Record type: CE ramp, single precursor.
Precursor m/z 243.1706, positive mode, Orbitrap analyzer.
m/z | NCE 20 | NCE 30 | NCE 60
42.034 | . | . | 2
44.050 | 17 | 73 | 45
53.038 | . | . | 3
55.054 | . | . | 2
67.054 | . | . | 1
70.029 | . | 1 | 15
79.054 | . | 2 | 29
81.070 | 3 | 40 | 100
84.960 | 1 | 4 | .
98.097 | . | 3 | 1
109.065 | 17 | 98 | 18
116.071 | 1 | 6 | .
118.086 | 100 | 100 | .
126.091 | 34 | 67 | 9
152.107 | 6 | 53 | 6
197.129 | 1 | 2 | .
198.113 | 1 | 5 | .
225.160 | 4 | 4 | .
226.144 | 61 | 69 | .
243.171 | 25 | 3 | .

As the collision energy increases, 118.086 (C5H12NO2+) gives way to 81.070 (C6H9+) as the dominant ion.
Adduct	[M+H]+
Fragments	226.144 C12H20NO3+; 152.107 C9H14NO+; 126.091 C7H12NO+; 118.086 C5H12NO2+; 109.065 C7H9O+; 81.070 C6H9+; 79.054 C6H7+; 70.029 C3H4NO+
Formula	C12H22N2O3
Smiles	C(=O)(NC(C)C(=O)OCC)C1CCCC1CN
